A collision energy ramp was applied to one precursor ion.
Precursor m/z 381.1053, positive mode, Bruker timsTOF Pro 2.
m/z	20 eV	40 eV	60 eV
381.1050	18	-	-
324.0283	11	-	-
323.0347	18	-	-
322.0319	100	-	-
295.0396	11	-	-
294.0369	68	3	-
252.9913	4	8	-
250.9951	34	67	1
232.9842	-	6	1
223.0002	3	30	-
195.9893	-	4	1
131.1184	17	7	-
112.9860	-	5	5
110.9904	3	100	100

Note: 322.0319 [C13H12N3O3S2+] is the top peak at low CE, replaced by 110.9904 [C5H3OS+] once the energy is high.
What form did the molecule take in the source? [M+H]+
Which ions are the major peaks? 322.0319 C13H12N3O3S2+; 294.0369 C12H12N3O2S2+; 250.9951 C10H7N2O2S2+; 223.0002 C9H7N2OS2+; 131.1184 C6H15N2O+; 110.9904 C5H3OS+
Neutral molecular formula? C16H20N4O3S2
Structure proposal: CCCNC(=O)CN(C)C(=O)Cc1csc(NC(=O)c2cccs2)n1
